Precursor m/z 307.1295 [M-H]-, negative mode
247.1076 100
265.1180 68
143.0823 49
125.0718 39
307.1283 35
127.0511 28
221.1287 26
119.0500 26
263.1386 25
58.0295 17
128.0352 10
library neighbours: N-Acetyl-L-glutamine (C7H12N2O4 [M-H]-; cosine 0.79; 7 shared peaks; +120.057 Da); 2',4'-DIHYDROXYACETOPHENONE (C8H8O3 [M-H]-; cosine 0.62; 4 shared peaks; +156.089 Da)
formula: C15H20N2O5
precursor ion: C15H19N2O5-
fragments: 265.1180 C13H17N2O4-, 247.1076 C13H15N2O3-, 143.0823 C6H11N2O2-
class: 1-hydroxy-2-unsubstituted benzenoids
smiles: CC(=O)NC(CCC(=O)O)C(=O)NCCc1ccc(O)cc1
instrument: Orbitrap ID-X
collision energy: NCE 30
